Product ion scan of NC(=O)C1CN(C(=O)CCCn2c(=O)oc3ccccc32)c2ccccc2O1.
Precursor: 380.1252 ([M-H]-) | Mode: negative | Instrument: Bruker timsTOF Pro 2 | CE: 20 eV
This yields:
#Product m/z  RA
108.0563  0.05
134.0247  0.85
134.0608  0.11
176.0702  0.05
177.0635  0.11
177.0687  0.26
202.0507  0.97
380.1259  1.00
